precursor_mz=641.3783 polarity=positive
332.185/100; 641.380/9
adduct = [2M+Na]+
formula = C17H27NO4
instrument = Bruker timsTOF Pro 2
collision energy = 20 eV
ccs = 272.5
